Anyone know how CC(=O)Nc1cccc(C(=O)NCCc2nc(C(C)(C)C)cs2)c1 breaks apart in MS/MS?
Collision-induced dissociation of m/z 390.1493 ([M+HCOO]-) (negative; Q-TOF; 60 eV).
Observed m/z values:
Large (30-100%): 154.0698 [C8H12NS-]	96.9995 [C4H3NS-]. Medium (5-30%): 147.0563 [C8H7N2O-]	113.0429	135.0558 [C7H7N2O-]	145.0410 [C8H5N2O-]	187.0483. Small (0-5%): 134.0621 [C8H8NO-]	98.0184	92.0527	189.0659 [C10H9N2O2-].
Collision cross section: 199.8
